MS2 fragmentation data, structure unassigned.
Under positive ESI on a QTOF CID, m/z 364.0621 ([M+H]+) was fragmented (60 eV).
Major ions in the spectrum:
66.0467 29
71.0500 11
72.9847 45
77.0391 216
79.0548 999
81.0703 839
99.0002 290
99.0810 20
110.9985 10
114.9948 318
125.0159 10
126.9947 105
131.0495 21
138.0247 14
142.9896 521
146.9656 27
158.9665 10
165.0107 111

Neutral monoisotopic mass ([M+H]+): 364.0621 - 1.0073 = 363.0548 Da
With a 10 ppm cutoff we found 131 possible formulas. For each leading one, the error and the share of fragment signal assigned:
C10H15Cl2N9S 0.0 ppm, 100%
C13H10FN7O3S -0.4 ppm, 100%
C14H18ClNO6S +1.3 ppm, 100%
C17H15Cl2N3O2 +1.9 ppm, 100%
C12H17N3O6S2 -2.9 ppm, 100%
No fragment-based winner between C14H18ClNO6S and C10H15Cl2N9S; C14H18ClNO6S is assigned (+1.3 ppm, RDBE 6).
Breaking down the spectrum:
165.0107 C9H6ClO+, loss of C5H13NO5S
126.9947 C6H4ClO+, loss of C8H15NO5S
99.0002 C5H4Cl+, loss of C9H15NO6S
81.0703 C6H9+, loss of C8H10ClNO6S
79.0548 C6H7+, loss of C8H12ClNO6S
77.0391 C6H5+, loss of C8H14ClNO6S; phenyl
Substructure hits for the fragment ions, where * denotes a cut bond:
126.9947 *Oc1ccc(Cl)cc1*
Top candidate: 2-{5-chloro-2-[(oxan-2-yl)methoxy]benzenesulfonamido}acetic acid, C14H18ClNO6S, SMILES O=C(O)CNS(=O)(=O)c1cc(Cl)ccc1OCC1CCCCO1
